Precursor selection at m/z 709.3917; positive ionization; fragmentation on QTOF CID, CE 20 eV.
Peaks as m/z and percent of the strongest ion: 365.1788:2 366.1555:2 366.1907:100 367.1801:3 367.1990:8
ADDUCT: [2M+Na]+
FORMULA: C18H25N5O2
PRECURSOR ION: C36H50N10NaO4+
FRAGMENTS: 366.1907 C18H25N5NaO2+
